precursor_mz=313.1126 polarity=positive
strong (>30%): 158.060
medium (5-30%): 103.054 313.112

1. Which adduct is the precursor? [M+H]+
2. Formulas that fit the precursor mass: C10H15F3N4O4 (+2.5 ppm), C16H16N4OS (+2.7 ppm), C13H20N4OS2 (-8.1 ppm), C9H18F5N2O2P (+8.7 ppm), C10H21ClN4O3S (+9.7 ppm); 50 CHNOPSFCl formulas within 10 ppm
3. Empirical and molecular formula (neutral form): C16H16N4OS
4. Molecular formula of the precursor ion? C16H17N4OS+
5. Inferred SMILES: Cc1nnc(SCc2ncc(-c3ccccc3)o2)n1C1CC1
6. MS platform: Bruker timsTOF Pro 2
7. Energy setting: 20 eV
8. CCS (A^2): 175.1
